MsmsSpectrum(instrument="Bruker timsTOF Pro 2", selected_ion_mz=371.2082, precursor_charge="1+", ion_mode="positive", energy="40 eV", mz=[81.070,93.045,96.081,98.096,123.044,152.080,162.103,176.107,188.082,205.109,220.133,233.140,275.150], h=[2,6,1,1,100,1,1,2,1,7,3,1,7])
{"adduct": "[M+H]+", "neutral_mass": "370.2005", "fragments": "275.150 C14H19N4O2+; 205.109 C10H13N4O+; 123.044 C7H7O2+", "formula": "C20H26N4O3", "smiles": "C1CC(N(Cc2cncnc2)C(C)=O)CCCN1C(=O)c1oc(C)cc1C"}
